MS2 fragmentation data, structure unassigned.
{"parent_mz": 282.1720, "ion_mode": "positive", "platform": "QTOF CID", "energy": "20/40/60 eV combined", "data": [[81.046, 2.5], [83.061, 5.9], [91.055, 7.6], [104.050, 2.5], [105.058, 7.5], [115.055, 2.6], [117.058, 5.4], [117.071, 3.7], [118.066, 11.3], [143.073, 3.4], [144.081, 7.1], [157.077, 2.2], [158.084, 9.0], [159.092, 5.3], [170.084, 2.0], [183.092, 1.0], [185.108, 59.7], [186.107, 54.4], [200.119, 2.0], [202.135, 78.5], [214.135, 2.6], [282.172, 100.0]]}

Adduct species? [M+H]+. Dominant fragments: 202.135 C12H16N3+; 185.108 C12H13N2+; 159.092 C10H11N2+; 158.084 C10H10N2+; 118.066 C8H8N+; 117.058 C8H7N+; 91.055 C7H7+; 83.061 C4H7N2+. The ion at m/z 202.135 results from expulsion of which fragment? C4H4N2. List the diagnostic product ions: 91.055 = benzyl/tropylium. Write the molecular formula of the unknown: C16H19N5. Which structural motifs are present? secondary amine; benzene ring; imidazole. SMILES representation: Cc1nccn1-c1ccc(C(C)NCc2ncc[nH]2)cc1.
